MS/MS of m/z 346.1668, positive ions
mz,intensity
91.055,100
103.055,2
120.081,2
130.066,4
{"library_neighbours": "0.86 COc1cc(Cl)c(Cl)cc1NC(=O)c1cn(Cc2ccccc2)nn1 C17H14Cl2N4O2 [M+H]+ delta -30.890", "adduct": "[M+H]+", "formula": "C20H19N5O", "fragments": "130.066 C9H8N+, 91.055 C7H7+", "smiles": "CC(C)(C#N)c1ccc(NC(=O)c2cn(Cc3ccccc3)nn2)cc1", "instrument": "Bruker timsTOF Pro 2", "collision_energy": "40 eV", "ccs": "180.1"}
